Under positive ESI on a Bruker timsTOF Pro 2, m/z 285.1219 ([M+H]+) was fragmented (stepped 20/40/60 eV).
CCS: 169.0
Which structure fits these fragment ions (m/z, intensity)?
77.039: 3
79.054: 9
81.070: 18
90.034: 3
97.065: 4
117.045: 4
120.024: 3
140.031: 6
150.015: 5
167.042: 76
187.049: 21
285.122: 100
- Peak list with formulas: 187.049 C8H6F3N2+, 167.042 C8H5F2N2+, 81.070 C6H9+
- For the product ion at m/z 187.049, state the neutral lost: C6H10O
- Assigned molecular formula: C14H15F3N2O
- Which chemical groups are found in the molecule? alcohol; aniline nitrogen; nitrile; benzene ring; trifluoromethyl
- Proposed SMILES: FC(F)(F)c1cc(NC2CCC(O)CC2)ccc1C#N
